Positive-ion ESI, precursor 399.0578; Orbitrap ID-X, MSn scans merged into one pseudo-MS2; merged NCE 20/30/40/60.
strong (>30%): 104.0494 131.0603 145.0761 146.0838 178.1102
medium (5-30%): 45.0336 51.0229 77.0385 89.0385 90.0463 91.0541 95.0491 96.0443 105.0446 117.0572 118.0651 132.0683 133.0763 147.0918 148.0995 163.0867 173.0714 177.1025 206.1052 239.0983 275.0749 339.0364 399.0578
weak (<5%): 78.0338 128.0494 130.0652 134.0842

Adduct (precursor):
[M+H]+
Which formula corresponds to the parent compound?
C17H16ClFN2O4S
SMILES:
COCC(=O)N1CCc2c(NS(=O)(=O)c3cc(F)ccc3Cl)cccc21
